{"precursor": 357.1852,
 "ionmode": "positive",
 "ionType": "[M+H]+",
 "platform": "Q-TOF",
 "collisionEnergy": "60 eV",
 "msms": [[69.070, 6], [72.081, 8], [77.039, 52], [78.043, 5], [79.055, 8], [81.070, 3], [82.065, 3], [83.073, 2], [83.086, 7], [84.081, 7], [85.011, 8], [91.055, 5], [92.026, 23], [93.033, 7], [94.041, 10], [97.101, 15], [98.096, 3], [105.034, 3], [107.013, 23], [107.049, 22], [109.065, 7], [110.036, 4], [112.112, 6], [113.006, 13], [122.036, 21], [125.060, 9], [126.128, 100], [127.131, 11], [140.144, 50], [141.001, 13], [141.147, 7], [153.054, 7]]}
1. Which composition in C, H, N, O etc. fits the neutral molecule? C17H28N2O4S
2. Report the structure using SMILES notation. COc1cccc(OC)c1S(=O)(=O)NCCN1CCCC(C)(C)C1
